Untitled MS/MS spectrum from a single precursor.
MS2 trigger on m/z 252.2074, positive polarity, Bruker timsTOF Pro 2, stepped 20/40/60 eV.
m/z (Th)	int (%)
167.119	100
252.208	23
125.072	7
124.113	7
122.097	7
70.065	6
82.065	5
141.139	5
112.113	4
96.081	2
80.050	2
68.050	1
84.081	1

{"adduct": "[M+H]+", "formula": "C14H25N3O", "smiles": "O=C(NCC1CCN(C2CC2)C1)NC1CCCC1"}
